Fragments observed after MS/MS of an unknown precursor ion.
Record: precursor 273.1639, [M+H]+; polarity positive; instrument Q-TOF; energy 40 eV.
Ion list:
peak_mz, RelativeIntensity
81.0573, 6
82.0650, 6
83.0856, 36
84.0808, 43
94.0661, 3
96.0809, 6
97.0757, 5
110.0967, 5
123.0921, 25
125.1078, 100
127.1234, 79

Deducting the [M+H]+ adduct from the precursor gives 273.1639 - 1.0073 = 272.1566 Da.
11 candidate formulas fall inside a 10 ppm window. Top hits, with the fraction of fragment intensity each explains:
C21H20 +0.5 ppm, 12%
C11H18F2N6 +1.9 ppm, 100%
C8H19F3N6O -2.3 ppm, 54%
C13H24N2O2S +2.8 ppm, 100%
C14H25O3P +9.2 ppm, 19%
The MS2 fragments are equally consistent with C13H24N2O2S and with C11H18F2N6; C13H24N2O2S is the formula (+2.8 ppm, RDBE 3).
Can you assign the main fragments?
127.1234 C7H15N2+, loss of C6H10O2S
125.1078 C7H13N2+, loss of C6H12O2S
123.0921 C7H11N2+, loss of C6H14O2S
84.0808 C5H10N+, loss of C8H15NO2S
83.0856 C6H11+, loss of C7H14N2O2S
Formula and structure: C13H24N2O2S; O=S(=O)(C1CCCCC1)N1CCN2CCCC2C1
Chiral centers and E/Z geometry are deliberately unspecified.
